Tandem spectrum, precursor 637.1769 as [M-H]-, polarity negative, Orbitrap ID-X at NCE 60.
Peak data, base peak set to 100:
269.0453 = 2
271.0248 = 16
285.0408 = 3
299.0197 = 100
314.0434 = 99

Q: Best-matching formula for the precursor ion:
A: C29H33O16-
Q: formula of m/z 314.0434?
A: C16H10O7-
Q: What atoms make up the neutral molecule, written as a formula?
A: C29H34O16
Q: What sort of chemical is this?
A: Phenylpropanoids and polyketides / Flavonoids
Q: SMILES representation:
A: COc1cc(O)c2c(=O)c(OC3OC(COC4OC(C)C(O)C(O)C4O)C(O)C(O)C3O)c(-c3ccc(OC)c(O)c3)oc2c1
Q: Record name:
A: Ombuoside
